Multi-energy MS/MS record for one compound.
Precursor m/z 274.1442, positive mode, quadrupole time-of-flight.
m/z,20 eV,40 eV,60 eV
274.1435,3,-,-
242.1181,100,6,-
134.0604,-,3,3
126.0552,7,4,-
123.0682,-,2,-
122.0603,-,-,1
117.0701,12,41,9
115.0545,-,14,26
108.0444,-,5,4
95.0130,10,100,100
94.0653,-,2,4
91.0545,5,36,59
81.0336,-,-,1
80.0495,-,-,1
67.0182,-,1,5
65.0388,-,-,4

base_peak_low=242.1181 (C15H16NO2+); base_peak_high=95.0130 (C5H3O2+)
ADDUCT	[M+H]+
FRAGMENTS	242.1181 C15H16NO2+; 117.0701 C9H9+; 115.0545 C9H7+; 95.0130 C5H3O2+; 91.0545 C7H7+
FORMULA	C16H19NO3
SMILES	COCC(Cc1ccccc1)N(C)C(=O)c1ccoc1
